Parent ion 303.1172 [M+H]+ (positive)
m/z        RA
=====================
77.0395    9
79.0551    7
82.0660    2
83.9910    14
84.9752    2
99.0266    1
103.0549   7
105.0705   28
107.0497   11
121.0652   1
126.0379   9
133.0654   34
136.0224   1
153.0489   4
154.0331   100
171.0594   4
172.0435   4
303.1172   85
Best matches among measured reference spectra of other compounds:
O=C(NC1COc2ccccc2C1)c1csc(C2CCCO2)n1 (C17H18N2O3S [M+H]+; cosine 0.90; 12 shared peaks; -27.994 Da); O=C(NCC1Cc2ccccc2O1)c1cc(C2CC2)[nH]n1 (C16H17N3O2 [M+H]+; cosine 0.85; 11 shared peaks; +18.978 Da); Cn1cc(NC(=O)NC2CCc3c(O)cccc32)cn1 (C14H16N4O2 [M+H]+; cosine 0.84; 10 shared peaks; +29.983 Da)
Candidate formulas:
C11H21F3N2S2 (+0.3 ppm), C13H16F6O (-2.0 ppm), C16H18N2O2S (+3.4 ppm), C8H14F4N6O2 (-5.0 ppm), C13H22ClF3S (+5.4 ppm); 49 CHNOPSFCl formulas within 10 ppm
What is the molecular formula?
C16H18N2O2S
Interpreted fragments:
154.0331 C7H8NOS+, 133.0654 C9H9O+, 105.0705 C8H9+
Loss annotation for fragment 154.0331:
C9H11NO
Which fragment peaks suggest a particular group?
77.0395 = phenyl
Top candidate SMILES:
CC(C)c1nc(C(=O)NC2COc3ccccc3C2)cs1
Which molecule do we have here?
N-(3,4-dihydro-2H-1-benzopyran-3-yl)-2-(propan-2-yl)-1,3-thiazole-4-carboxamide
Which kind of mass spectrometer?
Bruker timsTOF Pro 2
Which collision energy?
stepped 20/40/60 eV
